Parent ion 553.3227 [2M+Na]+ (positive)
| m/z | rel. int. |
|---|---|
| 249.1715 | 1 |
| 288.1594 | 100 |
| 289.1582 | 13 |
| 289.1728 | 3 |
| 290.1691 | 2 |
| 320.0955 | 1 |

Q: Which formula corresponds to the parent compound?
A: C15H23NO3
Q: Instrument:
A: Bruker timsTOF Pro 2
Q: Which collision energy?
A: 40 eV
Q: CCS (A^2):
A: 230.3
